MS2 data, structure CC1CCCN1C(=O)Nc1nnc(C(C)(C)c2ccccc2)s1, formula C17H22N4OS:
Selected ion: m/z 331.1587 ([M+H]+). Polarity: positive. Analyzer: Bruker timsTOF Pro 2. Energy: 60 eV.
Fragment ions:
- abundant [over 30%]: 91.0546,119.0858 [C9H11+]
- less abundant [5 to 30%]: 84.0811 [C5H10N+],112.0759 [C6H10NO+],127.9920 [C3H2N3OS+],168.0232 [C6H6N3OS+]
- low abundance [up to 5%]: 69.0703 [C5H9+],79.0547 [C6H7+],85.9700,86.0966 [C5H12N+]
CCS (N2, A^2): 184.0
